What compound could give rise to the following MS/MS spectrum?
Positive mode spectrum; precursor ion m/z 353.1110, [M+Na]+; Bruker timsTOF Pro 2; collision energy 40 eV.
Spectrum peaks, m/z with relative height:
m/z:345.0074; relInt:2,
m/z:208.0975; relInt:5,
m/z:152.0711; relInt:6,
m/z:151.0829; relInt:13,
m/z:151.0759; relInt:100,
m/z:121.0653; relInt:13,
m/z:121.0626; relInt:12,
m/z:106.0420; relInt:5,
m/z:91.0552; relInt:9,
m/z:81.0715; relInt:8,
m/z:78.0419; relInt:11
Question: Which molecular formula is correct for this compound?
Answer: C17H18N2O5
Question: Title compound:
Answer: methyl 6-{[(2,4-dimethoxyphenyl)methyl]carbamoyl}pyridine-3-carboxylate
Question: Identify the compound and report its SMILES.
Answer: c1nc(C(=O)NCc2ccc(OC)cc2OC)ccc1C(=O)OC
